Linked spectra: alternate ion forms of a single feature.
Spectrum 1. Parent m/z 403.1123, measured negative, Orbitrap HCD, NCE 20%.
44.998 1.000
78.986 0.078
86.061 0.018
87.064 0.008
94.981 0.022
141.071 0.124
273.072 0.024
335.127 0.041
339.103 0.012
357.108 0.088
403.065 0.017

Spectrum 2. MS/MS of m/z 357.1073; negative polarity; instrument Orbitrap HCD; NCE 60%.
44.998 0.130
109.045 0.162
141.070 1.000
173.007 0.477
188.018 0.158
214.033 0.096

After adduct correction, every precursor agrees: 358.1141 from 403.1123 as [M+HCOO]-; 358.1146 from 357.1073 as [M-H]-.
1. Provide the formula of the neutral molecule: C22H18N2OS
2. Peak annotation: from the [M-H]- precursor, 214.033 C12H8NOS-
3. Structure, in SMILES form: O=C(Cc1cccc2ccccc12)NCc1cncc(-c2ccsc2)c1
